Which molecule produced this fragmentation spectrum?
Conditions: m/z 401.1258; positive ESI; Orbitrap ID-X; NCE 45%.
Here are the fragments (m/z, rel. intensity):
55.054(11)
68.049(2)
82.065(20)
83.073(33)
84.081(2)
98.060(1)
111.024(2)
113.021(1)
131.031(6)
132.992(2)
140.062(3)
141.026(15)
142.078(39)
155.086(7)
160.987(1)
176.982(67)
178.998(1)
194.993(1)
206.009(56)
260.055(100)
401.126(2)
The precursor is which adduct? [M+H]+
Deduce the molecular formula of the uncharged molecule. C17H19F3N4O2S
Which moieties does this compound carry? aniline nitrogen, sulfonamide, benzene ring, piperidine, pyrimidine, aryl fluoride
Report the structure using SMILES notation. Cc1ncnc(N(C)C2CCCN(S(=O)(=O)c3cc(F)cc(F)c3)C2)c1F
